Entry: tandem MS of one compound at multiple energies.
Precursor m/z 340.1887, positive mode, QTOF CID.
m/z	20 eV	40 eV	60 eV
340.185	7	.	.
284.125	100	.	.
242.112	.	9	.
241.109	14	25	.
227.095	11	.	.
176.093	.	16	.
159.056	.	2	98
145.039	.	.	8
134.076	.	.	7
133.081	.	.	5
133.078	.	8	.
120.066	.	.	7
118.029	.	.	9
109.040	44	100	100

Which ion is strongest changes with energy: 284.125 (C13H14N7O+) at the low end, 109.040 (C5H5N2O+) at the high end.
adduct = [M+H]+
fragments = 284.125 C13H14N7O+, 176.093 C8H10N5+, 109.040 C5H5N2O+
formula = C17H21N7O
smiles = Cc1cc(C(=O)Nc2cccc(-c3nnnn3C)c2)nn1C(C)(C)C
